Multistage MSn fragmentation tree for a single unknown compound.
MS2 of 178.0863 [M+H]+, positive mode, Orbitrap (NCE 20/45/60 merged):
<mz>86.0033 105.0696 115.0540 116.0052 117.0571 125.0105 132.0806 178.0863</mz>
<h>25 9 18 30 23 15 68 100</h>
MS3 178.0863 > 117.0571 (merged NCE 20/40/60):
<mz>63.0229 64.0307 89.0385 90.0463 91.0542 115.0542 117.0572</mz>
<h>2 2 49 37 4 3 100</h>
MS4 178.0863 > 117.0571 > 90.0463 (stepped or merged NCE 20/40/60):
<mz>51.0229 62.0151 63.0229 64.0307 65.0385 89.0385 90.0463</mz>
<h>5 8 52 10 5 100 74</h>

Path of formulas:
C10H12NO2+ -(C2H5O2)-> C8H7N+ -(CHN)-> C7H6+
Formula: C10H11NO2
Smiles: O=C(O)Cc1ccc2c(c1)NCC2
